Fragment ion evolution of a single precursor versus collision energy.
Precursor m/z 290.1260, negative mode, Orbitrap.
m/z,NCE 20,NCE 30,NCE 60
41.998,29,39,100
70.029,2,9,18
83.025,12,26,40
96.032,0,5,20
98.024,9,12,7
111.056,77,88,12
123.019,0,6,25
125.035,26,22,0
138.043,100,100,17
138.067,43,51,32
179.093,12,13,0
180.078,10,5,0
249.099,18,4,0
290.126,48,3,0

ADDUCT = [M-H]-
FRAGMENTS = 249.099 C11H13N4O3-; 180.078 C8H10N3O2-; 179.093 C8H11N4O-; 138.067 C6H8N3O-; 125.035 C5H5N2O2-; 123.019 C5H3N2O2-; 111.056 C5H7N2O-; 41.998 CNO-
FORMULA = C13H17N5O3
SMILES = C1CCc2nn(CC(=O)Nc3c(C)noc3C)c(=O)n2C1
